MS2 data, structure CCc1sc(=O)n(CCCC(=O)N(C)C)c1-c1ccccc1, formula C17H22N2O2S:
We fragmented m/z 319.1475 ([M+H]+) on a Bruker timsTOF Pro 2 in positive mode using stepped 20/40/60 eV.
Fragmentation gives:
72.045 14 C3H6NO+
114.092 58 C6H12NO+
117.066 10
128.063 34
135.027 7
161.042 97
190.069 44 C11H12NS+
206.064 7 C11H12NOS+
214.123 12
218.064 8 C12H12NOS+
246.096 32 C14H16NOS+
274.090 100 C15H16NO2S+
319.148 13 C17H23N2O2S+
Ion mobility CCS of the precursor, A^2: 174.9
